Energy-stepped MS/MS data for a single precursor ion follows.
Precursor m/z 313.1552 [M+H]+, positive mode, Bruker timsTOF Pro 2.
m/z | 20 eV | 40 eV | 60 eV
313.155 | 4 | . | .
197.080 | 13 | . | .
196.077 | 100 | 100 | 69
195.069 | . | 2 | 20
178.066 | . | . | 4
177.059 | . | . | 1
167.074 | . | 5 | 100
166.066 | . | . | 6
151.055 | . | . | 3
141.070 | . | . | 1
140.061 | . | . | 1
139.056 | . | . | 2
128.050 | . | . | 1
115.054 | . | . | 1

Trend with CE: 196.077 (C13H10NO+) dominant early, 167.074 (C12H9N+) dominant late.
1. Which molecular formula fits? C18H20N2O3
2. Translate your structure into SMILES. O=C(NCC1(O)CCOC1)c1ccccc1Nc1ccccc1
